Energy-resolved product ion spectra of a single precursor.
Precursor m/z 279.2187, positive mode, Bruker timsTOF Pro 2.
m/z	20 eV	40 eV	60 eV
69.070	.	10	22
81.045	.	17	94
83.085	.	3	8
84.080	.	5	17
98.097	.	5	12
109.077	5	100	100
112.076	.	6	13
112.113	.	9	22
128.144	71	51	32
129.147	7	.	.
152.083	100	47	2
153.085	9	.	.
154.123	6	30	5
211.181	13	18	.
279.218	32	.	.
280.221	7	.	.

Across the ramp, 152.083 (C7H10N3O+) is the base peak at the low end and 109.077 (C6H9N2+) at the high end.
ADDUCT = [M+H]+
FRAGMENTS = 211.181 C12H23N2O+, 154.123 C9H16NO+, 152.083 C7H10N3O+, 128.144 C8H18N+, 112.113 C7H14N+, 112.076 C6H10NO+, 109.077 C6H9N2+, 98.097 C6H12N+
FORMULA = C15H26N4O
SMILES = n1cccn1CCCNC(=O)N1CCCC(C)(C)CC1
NAME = 4,4-dimethyl-N-[3-(1H-pyrazol-1-yl)propyl]azepane-1-carboxamide
